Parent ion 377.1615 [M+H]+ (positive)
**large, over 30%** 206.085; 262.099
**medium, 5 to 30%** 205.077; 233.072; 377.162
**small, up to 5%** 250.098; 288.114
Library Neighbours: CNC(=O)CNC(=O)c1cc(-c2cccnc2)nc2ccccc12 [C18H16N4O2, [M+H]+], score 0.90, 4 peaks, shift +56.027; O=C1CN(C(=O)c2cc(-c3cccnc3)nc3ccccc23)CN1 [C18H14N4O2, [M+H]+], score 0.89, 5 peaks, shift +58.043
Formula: C21H20N4O3
Precursor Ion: C21H21N4O3+
Fragments: 288.114 C18H14N3O+, 262.099 C16H12N3O+, 233.072 C15H9N2O+, 206.085 C14H10N2+, 205.077 C14H9N2+
Groups: amide; methoxy; benzene ring; pyridine
Smiles: C(=O)(c1cc(-c2ccncc2)nc2ccccc12)N1CC(NC(=O)COC)C1
Name: 2-methoxy-N-{1-[2-(pyridin-4-yl)quinoline-4-carbonyl]azetidin-3-yl}acetamide
Instrument: Bruker timsTOF Pro 2
Collision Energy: 40 eV
Ccs: 197.2
